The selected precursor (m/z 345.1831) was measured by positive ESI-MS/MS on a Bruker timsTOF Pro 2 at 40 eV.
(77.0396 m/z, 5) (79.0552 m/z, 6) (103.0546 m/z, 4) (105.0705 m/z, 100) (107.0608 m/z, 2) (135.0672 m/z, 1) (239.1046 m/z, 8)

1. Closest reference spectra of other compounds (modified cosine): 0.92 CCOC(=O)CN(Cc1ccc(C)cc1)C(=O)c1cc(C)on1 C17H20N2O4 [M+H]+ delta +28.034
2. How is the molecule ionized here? [M+H]+
3. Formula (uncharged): C20H20N6
4. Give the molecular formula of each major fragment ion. 239.1046 C12H11N6+; 105.0705 C8H9+; 103.0546 C8H7+; 79.0552 C6H7+; 77.0396 C6H5+
5. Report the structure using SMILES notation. Cc1cccc(CN(Cc2ccccn2)c2ncnc3c2ncn3C)c1
